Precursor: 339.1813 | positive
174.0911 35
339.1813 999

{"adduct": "[M+H]+", "neutral_mass": "338.1743", "formula": "C19H22N4O2", "smiles": "O=C(NCc1ccc(N2CCCC2=O)cc1)C1CCn2cncc2C1", "instrument": "Orbitrap ID-X", "collision_energy": "NCE 20%"}
